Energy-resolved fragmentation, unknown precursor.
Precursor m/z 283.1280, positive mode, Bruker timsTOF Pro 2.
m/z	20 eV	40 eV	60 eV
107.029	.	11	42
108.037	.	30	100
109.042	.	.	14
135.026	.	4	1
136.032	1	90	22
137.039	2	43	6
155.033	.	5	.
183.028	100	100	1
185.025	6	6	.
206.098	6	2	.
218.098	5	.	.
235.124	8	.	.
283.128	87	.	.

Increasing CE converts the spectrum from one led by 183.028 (C9H8FOS+) to one led by 108.037 (C7H5F+).
{"adduct": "[M+H]+", "formula": "C14H19FN2OS", "smiles": "CSCc1cc(C(=O)N2CCC(CN)C2)ccc1F"}
